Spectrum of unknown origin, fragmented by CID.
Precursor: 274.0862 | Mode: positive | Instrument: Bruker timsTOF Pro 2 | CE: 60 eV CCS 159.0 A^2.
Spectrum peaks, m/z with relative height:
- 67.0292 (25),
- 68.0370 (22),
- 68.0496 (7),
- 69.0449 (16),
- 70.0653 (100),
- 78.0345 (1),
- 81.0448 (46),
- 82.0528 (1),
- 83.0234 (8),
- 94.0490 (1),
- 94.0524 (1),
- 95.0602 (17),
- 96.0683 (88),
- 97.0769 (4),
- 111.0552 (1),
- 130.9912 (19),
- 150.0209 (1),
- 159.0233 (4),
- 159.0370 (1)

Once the [M+H]+ adduct is accounted for, M = 274.0862 - 1.0073 = 273.0789 Da.
My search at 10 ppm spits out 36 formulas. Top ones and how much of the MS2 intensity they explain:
C9H13FN5O2P -0.6 ppm, 100%
C10H15N3O4S +2.2 ppm, 100%
C8H12FN7OS -6.9 ppm, 99%
Fragment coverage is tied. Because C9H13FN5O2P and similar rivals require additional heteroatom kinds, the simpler C10H15N3O4S is chosen (+2.2 ppm; RDBE 5).
Sub-formulas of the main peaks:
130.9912 C3H3N2O2S+, loss of C7H13NO2
96.0683 C5H8N2+, loss of C5H8NO4S
95.0602 C5H7N2+, loss of C5H9NO4S
81.0448 C4H5N2+, loss of C6H11NO4S
70.0653 C4H8N+, loss of C6H8N2O4S; pyrrolinium (proline/pyrrolidine immonium)
68.0370 C3H4N2+, loss of C7H12NO4S
67.0292 C3H3N2+, loss of C7H13NO4S
Structural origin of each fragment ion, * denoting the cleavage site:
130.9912 *n1cc(S(*)(=O)=O)cn1
96.0683 *c1cnn(CC)c1
95.0602 *c1cnn(CC)c1
81.0448 *Cn1cc(*)cn1
What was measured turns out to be CCn1cc(S(=O)(=O)N2CCCC2C(=O)O)cn1, i.e. C10H15N3O4S.
